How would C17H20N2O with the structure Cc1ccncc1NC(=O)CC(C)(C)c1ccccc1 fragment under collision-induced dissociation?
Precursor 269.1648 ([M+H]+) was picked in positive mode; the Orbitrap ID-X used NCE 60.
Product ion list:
82.065 6 C5H8N+
91.054 11
108.068 4 C6H8N2+
109.076 100 C6H9N2+
110.060 6
119.085 9 C9H11+
135.055 11 C7H7N2O+
149.071 5 C8H9N2O+
